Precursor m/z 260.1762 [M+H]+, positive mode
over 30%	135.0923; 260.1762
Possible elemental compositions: C15H21N3O (+1.8 ppm), C12H22FN3O2 (-2.6 ppm), C14H26ClNO (-5.3 ppm), C8H18FN9 (+7.7 ppm); 6 CHNOPSFCl formulas within 10 ppm. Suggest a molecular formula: C15H21N3O. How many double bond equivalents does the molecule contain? 7. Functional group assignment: amide; pyrazole. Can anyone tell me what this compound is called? N-(1-methyl-4,5,6,7-tetrahydro-1H-indazol-4-yl)cyclohex-3-ene-1-carboxamide. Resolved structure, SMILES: Cn1ncc2c1CCCC2NC(=O)C1CC=CCC1. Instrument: Bruker timsTOF Pro 2. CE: 20 eV. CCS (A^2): 166.5.
